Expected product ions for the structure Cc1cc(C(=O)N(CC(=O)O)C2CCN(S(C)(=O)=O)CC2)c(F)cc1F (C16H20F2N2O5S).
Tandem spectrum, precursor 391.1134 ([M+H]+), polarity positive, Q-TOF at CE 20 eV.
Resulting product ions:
84.0809, 3.4 "C5H10N+"; 108.0113, 5.2 "C2H6NO2S+"; 155.0304, 100.0 "C8H5F2O+"; 160.0428, 2.2 "C6H10NO2S+"; 162.0586, 45.3 "C6H12NO2S+"
191.0851, 35.0 "C7H15N2O2S+"; 230.0637, 5.0; 391.1139, 4.6 "C16H21F2N2O5S+"
